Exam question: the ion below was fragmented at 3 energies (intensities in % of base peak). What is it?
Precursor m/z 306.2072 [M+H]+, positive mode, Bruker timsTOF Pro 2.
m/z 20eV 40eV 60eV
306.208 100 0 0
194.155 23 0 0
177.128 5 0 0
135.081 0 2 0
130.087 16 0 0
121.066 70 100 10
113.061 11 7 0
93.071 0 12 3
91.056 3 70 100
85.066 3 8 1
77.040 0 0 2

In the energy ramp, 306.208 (C18H28NO3+) starts as the base peak and 91.056 (C7H7+) ends as it.
Q: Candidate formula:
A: C18H27NO3
Q: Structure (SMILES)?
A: C(C)(C)C(Cc1ccccc1OC)NC(=O)C1CCCOC1
